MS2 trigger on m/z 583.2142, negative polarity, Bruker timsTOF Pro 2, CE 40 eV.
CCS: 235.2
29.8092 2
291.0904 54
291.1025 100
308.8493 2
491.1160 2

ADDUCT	[2M-H]-
FORMULA	C11H20N2O5S
